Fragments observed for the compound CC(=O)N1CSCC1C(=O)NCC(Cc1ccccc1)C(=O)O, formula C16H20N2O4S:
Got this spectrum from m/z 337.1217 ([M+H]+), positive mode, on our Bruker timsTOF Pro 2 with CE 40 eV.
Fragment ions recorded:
**major** 88.0224 [C3H6NS+]; 117.0707 [C9H9+]
**moderate** 130.0333 [C5H8NOS+]; 145.0657 [C10H9O+]; 115.0555 [C9H7+]
**minor** 158.0276 [C6H8NO2S+]; 174.0926 [C11H12NO+]; 133.0651 [C9H9O+]; 162.0921 [C10H12NO+]; 91.0548 [C7H7+]
Ion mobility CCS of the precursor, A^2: 170.4
